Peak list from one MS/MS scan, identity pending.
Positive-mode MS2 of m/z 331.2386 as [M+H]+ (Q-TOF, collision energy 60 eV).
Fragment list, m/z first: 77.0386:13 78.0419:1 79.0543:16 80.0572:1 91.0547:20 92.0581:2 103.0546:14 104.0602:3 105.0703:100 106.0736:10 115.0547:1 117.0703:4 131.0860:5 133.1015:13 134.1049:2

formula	C20H30N2O2
smiles	CCc1ccccc1CCN1CCC(C2OCCC2C(N)=O)CC1
